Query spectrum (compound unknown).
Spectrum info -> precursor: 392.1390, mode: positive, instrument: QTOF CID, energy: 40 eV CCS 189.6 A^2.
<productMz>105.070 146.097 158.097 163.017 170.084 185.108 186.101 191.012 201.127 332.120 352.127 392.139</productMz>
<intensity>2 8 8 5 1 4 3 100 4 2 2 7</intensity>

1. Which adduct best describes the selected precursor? [M+H]+
2. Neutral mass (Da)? 391.1308
3. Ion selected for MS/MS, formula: C20H18F4N3O+
4. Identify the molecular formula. C20H17F4N3O
5. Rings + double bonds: 12
6. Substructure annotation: amide, benzene ring, pyrazole, trifluoromethyl, aryl fluoride
7. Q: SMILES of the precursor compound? Cc1ccc(C)c(-n2ncc(NC(=O)c3ccc(F)cc3C(F)(F)F)c2C)c1
